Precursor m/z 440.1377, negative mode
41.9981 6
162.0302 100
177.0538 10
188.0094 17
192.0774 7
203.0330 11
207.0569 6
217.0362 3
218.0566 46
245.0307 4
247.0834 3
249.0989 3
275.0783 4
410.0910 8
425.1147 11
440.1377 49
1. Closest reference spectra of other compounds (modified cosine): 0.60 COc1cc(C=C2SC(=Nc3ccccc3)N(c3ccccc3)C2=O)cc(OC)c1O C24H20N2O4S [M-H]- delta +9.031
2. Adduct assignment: [M-H]-
3. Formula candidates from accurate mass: C21H20FN5O5 (+0.3 ppm), C18H21F2N5O6 (-2.3 ppm), C23H27Cl2F2NO (+2.7 ppm), C11H26F2N5O9P (+3.1 ppm), C12H27Cl2F2N7O4 (-4.5 ppm); 107 CHNOPSFCl formulas within 5 ppm
4. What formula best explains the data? C21H20FN5O5
5. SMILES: COc1cc2nc(NC(=O)CN3C(=O)NC(C)(c4ccc(F)cc4)C3=O)[nH]c2cc1OC
6. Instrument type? Orbitrap ID-X
7. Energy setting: merged NCE 20/30/60
